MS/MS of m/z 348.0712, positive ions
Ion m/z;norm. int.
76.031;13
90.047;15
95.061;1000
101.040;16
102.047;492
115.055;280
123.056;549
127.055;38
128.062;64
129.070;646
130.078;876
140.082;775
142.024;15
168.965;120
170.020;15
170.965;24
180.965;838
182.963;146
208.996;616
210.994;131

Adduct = [M+H]+
Formula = C16H18BrN3O
Smiles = Cc1cc(CC(=O)NC2(c3ccc(Br)cc3)CCC2)n[nH]1
Instrument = Bruker timsTOF Pro 2
Collision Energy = stepped 20/40/60 eV
Ccs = 238.9
